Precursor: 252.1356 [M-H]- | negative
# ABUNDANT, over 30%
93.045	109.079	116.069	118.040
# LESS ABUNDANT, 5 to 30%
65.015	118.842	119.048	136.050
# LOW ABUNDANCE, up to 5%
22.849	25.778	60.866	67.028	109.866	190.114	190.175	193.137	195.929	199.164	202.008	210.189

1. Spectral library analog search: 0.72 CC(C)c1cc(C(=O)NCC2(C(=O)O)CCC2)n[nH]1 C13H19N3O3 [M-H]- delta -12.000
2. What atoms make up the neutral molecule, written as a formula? C12H19N3O3
3. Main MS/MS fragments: 136.050 C6H6N3O-, 118.040 C6H4N3-, 116.069 C5H10NO2-, 93.045 C5H5N2-, 65.015 C3HN2-
4. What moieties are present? carboxylic acid, amide, pyrazole
5. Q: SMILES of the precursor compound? CC(C)c1cc(C(=O)NCC(C)(C)C(=O)O)n[nH]1
6. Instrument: Bruker timsTOF Pro 2
7. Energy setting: 60 eV
8. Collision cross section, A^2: 165.4
